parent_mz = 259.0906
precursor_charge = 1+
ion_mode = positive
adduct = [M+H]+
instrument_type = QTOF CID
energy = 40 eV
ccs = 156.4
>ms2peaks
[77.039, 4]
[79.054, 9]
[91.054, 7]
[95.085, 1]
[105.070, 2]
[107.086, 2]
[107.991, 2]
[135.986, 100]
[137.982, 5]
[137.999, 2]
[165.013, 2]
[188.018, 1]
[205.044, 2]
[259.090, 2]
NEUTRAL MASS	258.0827
PRECURSOR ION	C14H15N2OS+
FRAGMENTS	135.986 C6H2NOS+, 91.054 C7H7+, 79.054 C6H7+, 77.039 C6H5+
FORMULA	C14H14N2OS
RDBE	9
GROUPS	amide, nitrile, pyrrolidine, thiophene
SMILES	N#Cc1ccsc1C(=O)N1CC2CC=CCC2C1
